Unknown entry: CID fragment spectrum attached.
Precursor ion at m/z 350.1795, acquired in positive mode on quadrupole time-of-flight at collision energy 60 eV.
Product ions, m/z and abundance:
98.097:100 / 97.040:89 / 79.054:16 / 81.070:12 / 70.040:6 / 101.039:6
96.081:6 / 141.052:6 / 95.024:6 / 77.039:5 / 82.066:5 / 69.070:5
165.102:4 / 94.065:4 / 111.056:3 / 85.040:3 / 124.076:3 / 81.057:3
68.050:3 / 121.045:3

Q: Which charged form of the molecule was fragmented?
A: [M+H]+
Q: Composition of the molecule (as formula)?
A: C17H21F2N5O
Q: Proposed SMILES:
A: n1ccn(CC2CCN(C(=O)NCCc3ccc(F)c(F)c3)CC2)n1
